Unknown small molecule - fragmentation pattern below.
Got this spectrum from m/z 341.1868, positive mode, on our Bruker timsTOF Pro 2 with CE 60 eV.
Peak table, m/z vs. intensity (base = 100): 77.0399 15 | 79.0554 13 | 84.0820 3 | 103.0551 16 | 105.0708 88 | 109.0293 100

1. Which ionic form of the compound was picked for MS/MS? [M+H]+
2. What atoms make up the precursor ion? C20H25N2O3+
3. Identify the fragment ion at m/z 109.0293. C6H5O2+
4. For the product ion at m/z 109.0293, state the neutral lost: C14H20N2O
5. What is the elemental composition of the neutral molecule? C20H24N2O3
6. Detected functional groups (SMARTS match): amide; benzene ring; piperidine; furan
7. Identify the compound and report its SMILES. Cc1occc1C(=O)NC1CCN(C(=O)C(C)c2ccccc2)CC1
